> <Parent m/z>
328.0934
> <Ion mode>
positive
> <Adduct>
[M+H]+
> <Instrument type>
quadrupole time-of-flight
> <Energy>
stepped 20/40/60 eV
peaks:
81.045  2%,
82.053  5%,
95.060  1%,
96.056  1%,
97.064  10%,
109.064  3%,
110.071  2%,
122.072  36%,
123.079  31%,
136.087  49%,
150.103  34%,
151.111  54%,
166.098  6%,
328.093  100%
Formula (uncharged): C14H15F2N3O2S
Which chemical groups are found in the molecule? benzene ring, aryl fluoride
Q: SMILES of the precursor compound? O=S(=O)(Cc1nnc2n1CCCCC2)c1cc(F)ccc1F
